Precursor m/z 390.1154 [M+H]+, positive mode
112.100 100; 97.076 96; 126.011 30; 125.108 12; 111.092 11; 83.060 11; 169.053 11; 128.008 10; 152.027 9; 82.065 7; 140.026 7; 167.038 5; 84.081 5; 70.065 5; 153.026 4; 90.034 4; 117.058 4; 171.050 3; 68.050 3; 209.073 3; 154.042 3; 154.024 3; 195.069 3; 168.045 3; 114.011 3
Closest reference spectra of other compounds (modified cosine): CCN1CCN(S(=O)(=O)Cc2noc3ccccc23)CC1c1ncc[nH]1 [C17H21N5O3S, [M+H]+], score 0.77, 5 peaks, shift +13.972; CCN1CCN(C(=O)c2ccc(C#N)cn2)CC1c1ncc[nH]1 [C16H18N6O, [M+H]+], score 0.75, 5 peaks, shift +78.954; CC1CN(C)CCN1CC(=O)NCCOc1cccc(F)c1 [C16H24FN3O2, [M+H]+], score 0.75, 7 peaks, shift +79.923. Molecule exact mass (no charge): 389.1077. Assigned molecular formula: C18H20ClN5OS. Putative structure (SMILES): CC(c1nc(-c2cccs2)no1)N1CCN(Cc2ncccc2Cl)CC1. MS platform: Bruker timsTOF Pro 2. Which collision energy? 60 eV. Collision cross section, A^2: 193.9.
